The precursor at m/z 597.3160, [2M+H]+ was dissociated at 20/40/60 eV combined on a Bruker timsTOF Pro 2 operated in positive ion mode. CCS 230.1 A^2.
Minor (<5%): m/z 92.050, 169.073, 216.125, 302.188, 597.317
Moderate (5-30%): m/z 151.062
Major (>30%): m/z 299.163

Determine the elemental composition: C15H18N6O
Fragment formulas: 299.163 C15H19N6O+; 151.062 C6H7N4O+; 92.050 C6H6N+
How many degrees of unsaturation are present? 10
Putative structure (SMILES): c1ncccc1CN(C(=O)c1nc2n(n1)CCCN2)C1CC1
Structure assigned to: N-cyclopropyl-N-[(pyridin-3-yl)methyl]-4H,5H,6H,7H-[1,2,4]triazolo[1,5-a]pyrimidine-2-carboxamide
